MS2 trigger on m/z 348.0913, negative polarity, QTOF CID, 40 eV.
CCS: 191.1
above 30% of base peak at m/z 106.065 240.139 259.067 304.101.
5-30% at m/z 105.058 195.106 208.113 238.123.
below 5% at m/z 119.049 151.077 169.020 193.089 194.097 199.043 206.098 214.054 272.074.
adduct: [M-H]-
formula: C17H19NO5S
smiles: c1(C(=O)O)c(C)cccc1NS(=O)(=O)c1ccc(CCOC)cc1
name: 2-[4-(2-methoxyethyl)benzenesulfonamido]-6-methylbenzoic acid
